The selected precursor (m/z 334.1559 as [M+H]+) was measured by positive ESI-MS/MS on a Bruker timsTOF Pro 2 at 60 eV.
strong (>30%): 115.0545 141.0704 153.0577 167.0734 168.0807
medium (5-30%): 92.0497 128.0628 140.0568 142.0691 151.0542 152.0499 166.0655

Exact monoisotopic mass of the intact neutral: 333.1477. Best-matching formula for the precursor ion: C20H20N3O2+. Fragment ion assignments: 168.0807 C12H10N+; 167.0734 C12H9N+; 153.0577 C11H7N+. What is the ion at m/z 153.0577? C11H7N+. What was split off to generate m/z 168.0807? C8H10N2O2. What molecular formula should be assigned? C20H19N3O2. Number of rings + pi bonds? 13. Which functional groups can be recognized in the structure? amide; methoxy; benzene ring; pyridine. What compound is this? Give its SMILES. COc1ccc(C)nc1NC(=O)c1cncc(-c2ccc(C)cc2)c1. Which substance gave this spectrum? N-(3-methoxy-6-methylpyridin-2-yl)-5-(4-methylphenyl)pyridine-3-carboxamide.
